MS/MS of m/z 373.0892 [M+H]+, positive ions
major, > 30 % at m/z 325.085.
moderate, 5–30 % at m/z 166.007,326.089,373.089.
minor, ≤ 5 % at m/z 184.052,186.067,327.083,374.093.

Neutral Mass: 372.0812
Formula: C18H17ClN4OS
Precursor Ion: C18H18ClN4OS+
Groups: amide; thioether; benzene ring; pyridine; pyrazole; aryl chloride
Smiles: CSCc1cc(NC(=O)c2cnn(-c3ccccn3)c2C)ccc1Cl
Instrument: Bruker timsTOF Pro 2
Collision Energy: 20 eV
Ccs: 184.9
